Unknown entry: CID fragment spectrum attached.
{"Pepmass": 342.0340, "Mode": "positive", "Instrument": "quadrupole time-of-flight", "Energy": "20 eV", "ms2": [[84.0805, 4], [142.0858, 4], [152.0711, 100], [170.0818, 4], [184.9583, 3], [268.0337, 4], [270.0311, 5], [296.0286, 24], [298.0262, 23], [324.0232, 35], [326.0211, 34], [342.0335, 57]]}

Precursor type [M+H]+; M(neutral) = 342.0340 - 1.0073 = 341.0267 Da.
Allowing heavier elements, C14H16BrNO4 fits at +1.3 ppm (RDBE 7).
Assigned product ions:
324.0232 C14H15BrNO3+, loss of water (H2O)
296.0286 C13H15BrNO2+, loss of formic acid (or H2O + CO) (CH2O2)
170.0818 C8H12NO3+, loss of C6H5BrO
152.0711 C8H10NO2+, loss of C6H7BrO2
84.0805 C5H10N+, loss of C9H7BrO4; tetrahydropyridinium (piperidine type)
Matched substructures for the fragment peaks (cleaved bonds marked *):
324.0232 *C(=O)C1CCCN(C(=O)COc2cccc(Br)c2)C1
296.0286 *C1CCCN(C(=O)COc2cccc(Br)c2)C1
170.0818 *CC(=O)N1CCCC(C(=O)O)C1
152.0711 *CC(=O)N1CCCC(C(*)=O)C1
Confirmed: O=C(O)C1CCCN(C(=O)COc2cccc(Br)c2)C1 (C14H16BrNO4).
